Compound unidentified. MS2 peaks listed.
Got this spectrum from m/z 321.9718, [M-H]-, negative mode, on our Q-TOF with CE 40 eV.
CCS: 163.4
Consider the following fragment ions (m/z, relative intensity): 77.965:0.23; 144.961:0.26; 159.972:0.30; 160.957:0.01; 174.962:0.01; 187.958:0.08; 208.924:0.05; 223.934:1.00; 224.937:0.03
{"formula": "C11H11Cl2NO4S", "name": "3-(2,3-dichlorobenzenesulfonamido)cyclobutane-1-carboxylic acid", "smiles": "O=C(O)C1CC(NS(=O)(=O)c2cccc(Cl)c2Cl)C1"}
